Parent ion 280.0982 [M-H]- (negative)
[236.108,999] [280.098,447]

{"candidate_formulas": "C17H15NO3 (+1.0 ppm), C12H18F3NOS (-2.3 ppm), C10H12FN7O2 (+6.5 ppm); 28 CHNOPSFCl formulas within 10 ppm", "formula": "C17H15NO3", "neutral_losses": "CO2 (carbon dioxide) to 236.108", "smiles": "O=C(O)c1ccc2c(c1)CN(C(=O)c1ccccc1)CC2", "instrument": "Bruker timsTOF Pro 2", "collision_energy": "stepped 20/40/60 eV", "ccs": "176.6"}
